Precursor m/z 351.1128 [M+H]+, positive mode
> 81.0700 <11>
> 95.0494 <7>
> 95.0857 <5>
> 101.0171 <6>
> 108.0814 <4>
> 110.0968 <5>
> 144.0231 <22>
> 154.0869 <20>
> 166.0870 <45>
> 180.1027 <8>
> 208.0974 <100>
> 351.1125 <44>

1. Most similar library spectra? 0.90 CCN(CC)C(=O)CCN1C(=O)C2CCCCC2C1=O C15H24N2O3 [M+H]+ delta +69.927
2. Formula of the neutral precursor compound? C15H18N4O4S
3. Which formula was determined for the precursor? C15H19N4O4S+
4. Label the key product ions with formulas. 208.0974 C11H14NO3+; 166.0870 C9H12NO2+; 154.0869 C8H12NO2+; 144.0231 C4H6N3OS+; 81.0700 C6H9+
5. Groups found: amide, imide, thiazole
6. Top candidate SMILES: O=C1C2CCCCC2C(=O)N1CCC(=O)Nc1ncc(C(N)=O)s1
7. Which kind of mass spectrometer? Bruker timsTOF Pro 2
8. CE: 20/40/60 eV combined
9. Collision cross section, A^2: 183.0
